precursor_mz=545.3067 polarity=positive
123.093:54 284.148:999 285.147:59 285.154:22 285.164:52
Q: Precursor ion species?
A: [2M+Na]+
Q: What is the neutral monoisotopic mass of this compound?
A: 261.1590
Q: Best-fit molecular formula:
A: C13H19N5O
Q: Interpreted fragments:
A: 284.148 C13H19N5NaO+; 123.093 C7H11N2+
Q: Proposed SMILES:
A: Cc1c(C(=O)NC(C)c2cnn(C)c2C)cnn1C
Q: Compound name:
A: N-[1-(1,5-dimethyl-1H-pyrazol-4-yl)ethyl]-1,5-dimethyl-1H-pyrazole-4-carboxamide
Q: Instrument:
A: Bruker timsTOF Pro 2
Q: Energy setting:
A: stepped 20/40/60 eV
Q: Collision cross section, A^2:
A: 221.1
